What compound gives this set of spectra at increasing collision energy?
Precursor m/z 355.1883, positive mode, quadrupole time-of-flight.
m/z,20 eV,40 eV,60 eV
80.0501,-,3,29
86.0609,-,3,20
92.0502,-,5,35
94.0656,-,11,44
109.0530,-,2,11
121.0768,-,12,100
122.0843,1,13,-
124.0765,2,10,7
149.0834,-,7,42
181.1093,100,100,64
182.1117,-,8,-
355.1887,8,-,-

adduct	[M+H]+
formula	C18H22N6O2
smiles	COC1CN(Cc2nc(CCc3ccccc3)no2)CC1c1c[nH]nn1
